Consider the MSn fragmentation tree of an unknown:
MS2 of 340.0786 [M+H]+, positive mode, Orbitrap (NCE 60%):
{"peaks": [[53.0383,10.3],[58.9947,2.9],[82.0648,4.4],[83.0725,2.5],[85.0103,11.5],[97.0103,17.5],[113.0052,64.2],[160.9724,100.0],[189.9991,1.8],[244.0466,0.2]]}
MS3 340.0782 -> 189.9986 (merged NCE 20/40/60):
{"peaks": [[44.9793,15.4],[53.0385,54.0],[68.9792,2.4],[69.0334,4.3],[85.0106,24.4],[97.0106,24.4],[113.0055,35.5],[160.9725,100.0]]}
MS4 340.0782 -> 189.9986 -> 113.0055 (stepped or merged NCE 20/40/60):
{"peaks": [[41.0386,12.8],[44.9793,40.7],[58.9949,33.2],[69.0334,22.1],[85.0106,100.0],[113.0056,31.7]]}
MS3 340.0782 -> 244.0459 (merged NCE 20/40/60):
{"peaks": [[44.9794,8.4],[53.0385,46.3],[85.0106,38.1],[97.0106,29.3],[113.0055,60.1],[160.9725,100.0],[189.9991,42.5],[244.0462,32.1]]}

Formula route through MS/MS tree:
C14H18N3O3S2+ -(C8H10N2O)-> C6H8NO2S2+
C14H18N3O3S2+ -(C4H4N2O)-> C10H14NO2S2+
1. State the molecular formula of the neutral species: C14H17N3O3S2
2. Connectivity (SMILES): Cc1ccc(S(=O)(=O)N2CCCC(Oc3ncccn3)C2)s1
